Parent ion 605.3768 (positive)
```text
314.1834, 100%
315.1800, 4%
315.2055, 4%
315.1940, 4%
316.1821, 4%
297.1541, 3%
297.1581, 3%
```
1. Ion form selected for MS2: [2M+Na]+
2. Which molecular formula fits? C16H25N3O2
3. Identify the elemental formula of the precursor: C32H50N6NaO4+
4. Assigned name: 2-(carbamoylamino)-3-methyl-N-(2-phenylpropyl)pentanamide
5. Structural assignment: CCC(C)C(NC(N)=O)C(=O)NCC(C)c1ccccc1
6. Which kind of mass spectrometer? Bruker timsTOF Pro 2
7. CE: 40 eV
8. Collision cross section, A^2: 248.4
